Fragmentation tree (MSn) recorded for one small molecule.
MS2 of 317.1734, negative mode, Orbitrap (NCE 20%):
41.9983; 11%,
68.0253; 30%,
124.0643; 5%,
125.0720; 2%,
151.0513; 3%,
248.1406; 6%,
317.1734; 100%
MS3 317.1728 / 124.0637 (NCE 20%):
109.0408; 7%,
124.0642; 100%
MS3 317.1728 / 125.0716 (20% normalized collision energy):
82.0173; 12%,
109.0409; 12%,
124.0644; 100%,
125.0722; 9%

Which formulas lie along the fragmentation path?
C15H21N6O2-, minus C9H12N4O gives C6H9N2O-
- Which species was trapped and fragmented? [M-H]-
- Neutral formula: C15H22N6O2
- Give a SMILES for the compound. CC(C)c1cc(NC(=O)N2CCC(Cn3ccnn3)CC2)no1
